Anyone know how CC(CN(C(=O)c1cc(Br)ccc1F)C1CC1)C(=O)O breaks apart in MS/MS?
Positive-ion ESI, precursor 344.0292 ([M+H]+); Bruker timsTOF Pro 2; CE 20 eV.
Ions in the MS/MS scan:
DOMINANT: 326.0203	269.9931	200.9355
INTERMEDIATE: 239.9824	126.0917
MINOR: 344.0284	298.0261	98.0968
CCS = 164.8
